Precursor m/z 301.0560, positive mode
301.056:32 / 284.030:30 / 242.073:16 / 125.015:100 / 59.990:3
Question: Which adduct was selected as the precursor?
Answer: [M+H]+
Question: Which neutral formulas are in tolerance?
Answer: C9H12F3N2O4P (+0.2 ppm), C16H13ClN2S (-0.2 ppm), C13H16O4S2 (-0.9 ppm), C14H15ClFO2P (+1.7 ppm); 29 CHNOPSFCl formulas within 5 ppm
Question: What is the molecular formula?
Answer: C16H13ClN2S
Question: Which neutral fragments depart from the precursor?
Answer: H3N (ammonia) to 284.030
Question: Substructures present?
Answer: benzene ring; indole; aryl chloride
Question: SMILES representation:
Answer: c1(C(N)=S)cn(Cc2ccc(Cl)cc2)c2ccccc12
Question: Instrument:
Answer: Orbitrap ID-X
Question: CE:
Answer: stepped or merged NCE 20/30/60
